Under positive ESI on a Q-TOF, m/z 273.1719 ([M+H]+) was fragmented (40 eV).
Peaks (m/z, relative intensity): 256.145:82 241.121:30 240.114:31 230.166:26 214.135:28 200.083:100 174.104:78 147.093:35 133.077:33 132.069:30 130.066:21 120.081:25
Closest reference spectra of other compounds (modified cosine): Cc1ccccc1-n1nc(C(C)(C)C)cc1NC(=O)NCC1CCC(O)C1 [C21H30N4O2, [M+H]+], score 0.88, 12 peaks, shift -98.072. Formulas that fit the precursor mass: C7H22ClFN8 (+2.3 ppm), C15H20N4O (+3.4 ppm), C14H25ClN2O (-3.4 ppm), C9H22F2N4O3 (-5.0 ppm), C12H24N4OS (-9.0 ppm); 11 CHNOPSFCl formulas within 10 ppm. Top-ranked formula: C15H20N4O. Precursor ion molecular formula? C15H21N4O+. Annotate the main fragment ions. 256.145 C15H18N3O+; 241.121 C14H15N3O+; 240.114 C14H14N3O+; 200.083 C11H10N3O+; 174.104 C10H12N3+. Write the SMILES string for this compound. Cc1ccc(-n2nc(C(C)(C)C)cc2NC(N)=O)cc1. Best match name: [3-tert-butyl-1-(4-methylphenyl)-1H-pyrazol-5-yl]urea.
